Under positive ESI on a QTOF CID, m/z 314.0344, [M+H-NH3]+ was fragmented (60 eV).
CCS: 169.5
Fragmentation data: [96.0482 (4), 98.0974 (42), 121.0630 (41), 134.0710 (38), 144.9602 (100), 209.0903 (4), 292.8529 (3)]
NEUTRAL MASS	330.0538
FORMULA	C14H16Cl2N2O3
GROUPS	amide, methoxy, benzene ring, pyrrolidine, aryl chloride
SMILES	COCC1(C(N)=O)CCCN1C(=O)c1cc(Cl)ccc1Cl
